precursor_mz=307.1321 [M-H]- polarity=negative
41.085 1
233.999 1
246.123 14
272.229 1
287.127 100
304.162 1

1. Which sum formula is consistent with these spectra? C13H17FN6O2
2. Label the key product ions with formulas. 287.127 C13H15N6O2-
3. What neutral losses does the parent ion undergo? FH (hydrogen fluoride) to 287.127
4. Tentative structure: n1c(C(=O)NCC2CC(F)CN2c2nnc(C)o2)c[nH]c1C
5. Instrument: Bruker timsTOF Pro 2
6. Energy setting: 20/40/60 eV combined
7. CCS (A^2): 192.6
